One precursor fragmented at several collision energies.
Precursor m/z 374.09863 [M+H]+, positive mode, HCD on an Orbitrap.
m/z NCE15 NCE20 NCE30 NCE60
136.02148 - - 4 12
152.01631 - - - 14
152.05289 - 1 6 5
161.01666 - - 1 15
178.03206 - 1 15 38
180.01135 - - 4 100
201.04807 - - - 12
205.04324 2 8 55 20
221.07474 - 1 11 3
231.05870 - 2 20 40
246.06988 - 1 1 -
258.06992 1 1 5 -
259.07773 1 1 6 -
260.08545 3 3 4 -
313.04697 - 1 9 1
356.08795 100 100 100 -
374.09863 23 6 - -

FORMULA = C18H19N3O2S2
SMILES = O=C(c1nc2ccccc2s1)N1CCN(CC(O)c2cccs2)CC1
